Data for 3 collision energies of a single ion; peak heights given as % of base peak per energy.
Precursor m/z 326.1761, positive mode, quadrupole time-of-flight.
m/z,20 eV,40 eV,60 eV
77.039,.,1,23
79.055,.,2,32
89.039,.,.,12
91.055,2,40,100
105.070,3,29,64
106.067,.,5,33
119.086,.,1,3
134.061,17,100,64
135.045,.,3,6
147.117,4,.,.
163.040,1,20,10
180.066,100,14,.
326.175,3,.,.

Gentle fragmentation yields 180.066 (C9H10NO3+) as the main ion, while stronger fragmentation makes 91.055 (C7H7+) the main ion.
1. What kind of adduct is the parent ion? [M+H]+
2. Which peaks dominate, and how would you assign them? 180.066 C9H10NO3+, 163.040 C9H7O3+, 134.061 C8H8NO+, 106.067 C7H8N+, 105.070 C8H9+, 91.055 C7H7+, 89.039 C7H5+, 79.055 C6H7+
3. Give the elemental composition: C20H23NO3
4. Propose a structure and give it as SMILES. c1(CC(C)(C)NC(=O)c2cccc(CC(=O)O)c2)ccccc1C
